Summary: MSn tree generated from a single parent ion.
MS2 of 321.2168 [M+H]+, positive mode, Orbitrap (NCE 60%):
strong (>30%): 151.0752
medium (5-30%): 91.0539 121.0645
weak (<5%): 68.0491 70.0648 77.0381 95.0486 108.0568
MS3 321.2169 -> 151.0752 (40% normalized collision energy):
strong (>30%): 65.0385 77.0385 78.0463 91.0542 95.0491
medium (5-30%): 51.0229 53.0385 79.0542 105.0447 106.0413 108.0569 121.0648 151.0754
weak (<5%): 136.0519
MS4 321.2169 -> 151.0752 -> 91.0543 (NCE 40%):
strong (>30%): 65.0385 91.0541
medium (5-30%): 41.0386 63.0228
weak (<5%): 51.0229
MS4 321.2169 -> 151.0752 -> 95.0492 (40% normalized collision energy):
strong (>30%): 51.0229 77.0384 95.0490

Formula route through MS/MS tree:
C18H29N2O3+ -(C9H18N2O)-> C9H11O2+ -(C2H4O2)-> C7H7+
C18H29N2O3+ -(C9H18N2O)-> C9H11O2+ -(C3H4O)-> C6H7O+
FORMULA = C18H28N2O3
SMILES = COc1cc(CN2CCC(C(=O)NC(C)(C)C)C2)cc(OC)c1
